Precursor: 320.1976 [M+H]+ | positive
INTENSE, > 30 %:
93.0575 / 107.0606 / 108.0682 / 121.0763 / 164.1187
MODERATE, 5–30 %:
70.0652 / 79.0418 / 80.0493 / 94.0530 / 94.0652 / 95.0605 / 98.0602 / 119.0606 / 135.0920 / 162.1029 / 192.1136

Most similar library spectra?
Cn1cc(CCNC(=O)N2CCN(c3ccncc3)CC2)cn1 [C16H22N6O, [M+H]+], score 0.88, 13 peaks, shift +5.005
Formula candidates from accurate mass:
C10H25N9OS (+0.1 ppm), C17H25N3O3 (+2.3 ppm), C15H27F2N3S (+3.0 ppm), C12H23F2N7O (-9.1 ppm), C15H24F3N3O (+10.0 ppm); 17 CHNOPSFCl formulas within 10 ppm
Which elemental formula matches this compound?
C17H25N3O3
Fragmentation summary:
164.1187 C9H14N3+, 121.0763 C7H9N2+, 107.0606 C6H7N2+
Q: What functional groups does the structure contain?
amide; pyridine; piperazine
Translate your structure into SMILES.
C1COCC1(OC(C)C)C(=O)N1CCN(c2ccncc2)CC1
Library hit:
1-[3-(propan-2-yloxy)oxolane-3-carbonyl]-4-(pyridin-4-yl)piperazine
Instrument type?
Bruker timsTOF Pro 2
CE:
60 eV
Collision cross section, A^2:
181.6
